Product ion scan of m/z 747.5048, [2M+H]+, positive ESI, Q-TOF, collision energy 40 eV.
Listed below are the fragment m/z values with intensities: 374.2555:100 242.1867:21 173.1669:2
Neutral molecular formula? C20H31N5O2
Enter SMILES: Cc1nc2ccccc2n1CCNC(=O)N1CCN(CC(C)(C)O)C(C)C1
